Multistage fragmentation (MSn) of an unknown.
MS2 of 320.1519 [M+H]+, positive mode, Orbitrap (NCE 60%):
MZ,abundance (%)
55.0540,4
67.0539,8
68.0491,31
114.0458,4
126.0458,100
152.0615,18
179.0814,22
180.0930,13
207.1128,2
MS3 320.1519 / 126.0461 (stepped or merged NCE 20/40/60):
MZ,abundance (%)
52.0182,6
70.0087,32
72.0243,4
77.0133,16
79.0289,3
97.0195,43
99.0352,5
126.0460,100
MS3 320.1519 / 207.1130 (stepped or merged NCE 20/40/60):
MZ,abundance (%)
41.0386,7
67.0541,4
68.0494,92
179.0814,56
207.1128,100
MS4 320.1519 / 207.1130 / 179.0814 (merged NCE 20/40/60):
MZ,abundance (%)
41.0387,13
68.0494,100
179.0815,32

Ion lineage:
C15H19FN5O2+, minus C10H14N2O2 gives C5H5FN3+
C15H19FN5O2+, minus C4H4FN3 gives C11H15N2O2+, minus C2H4 gives C9H11N2O2+
{"formula": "C15H18FN5O2", "smiles": "O=C1CN(C2CCN(c3ncncc3F)CC2)C(=O)N1C1CC1"}
